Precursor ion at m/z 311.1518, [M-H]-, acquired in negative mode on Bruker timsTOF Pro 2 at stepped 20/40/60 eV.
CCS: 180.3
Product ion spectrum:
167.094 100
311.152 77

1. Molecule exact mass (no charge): 312.1586
2. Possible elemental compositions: C17H20N4O2 (+1.4 ppm), C12H23F3N4S (-1.5 ppm), C15H25N2O3P (-3.9 ppm), C12H20F4N4O (+5.6 ppm); 30 CHNOPSFCl formulas within 10 ppm
3. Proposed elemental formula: C17H20N4O2
4. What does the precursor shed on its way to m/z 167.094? C10H8O
5. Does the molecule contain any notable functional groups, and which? amide, benzene ring, piperidine
6. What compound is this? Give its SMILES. O=C(C1Cc2ccccc2C1)N1CCCC(c2nc(=O)[nH][nH]2)C1
7. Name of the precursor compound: 5-[1-(2,3-dihydro-1H-indene-2-carbonyl)piperidin-3-yl]-2,3-dihydro-1H-1,2,4-triazol-3-one
